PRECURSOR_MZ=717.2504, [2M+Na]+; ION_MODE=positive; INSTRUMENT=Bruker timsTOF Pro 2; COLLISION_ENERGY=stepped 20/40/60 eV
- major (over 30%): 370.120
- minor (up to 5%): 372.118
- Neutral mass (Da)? 347.1304
- What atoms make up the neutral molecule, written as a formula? C17H21N3O3S
- Annotated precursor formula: C34H42N6NaO6S2+
- Note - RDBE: 9
